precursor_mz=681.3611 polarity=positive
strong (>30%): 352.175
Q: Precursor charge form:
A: [2M+Na]+
Q: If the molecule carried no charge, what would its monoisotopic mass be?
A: 329.1852
Q: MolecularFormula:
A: C17H23N5O2
Q: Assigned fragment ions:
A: 352.175 C17H23N5NaO2+
Q: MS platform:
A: Bruker timsTOF Pro 2
Q: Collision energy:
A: 20 eV
Q: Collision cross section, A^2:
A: 242.8
